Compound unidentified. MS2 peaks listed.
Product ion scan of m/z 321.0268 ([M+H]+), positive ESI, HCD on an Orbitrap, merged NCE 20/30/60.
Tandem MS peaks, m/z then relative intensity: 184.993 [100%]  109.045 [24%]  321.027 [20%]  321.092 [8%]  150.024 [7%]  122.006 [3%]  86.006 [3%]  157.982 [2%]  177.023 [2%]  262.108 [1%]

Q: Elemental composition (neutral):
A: C15H10ClFN2OS
Q: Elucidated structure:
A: O=C(Cc1ccc(F)cc1)Nc1nc2c(Cl)cccc2s1
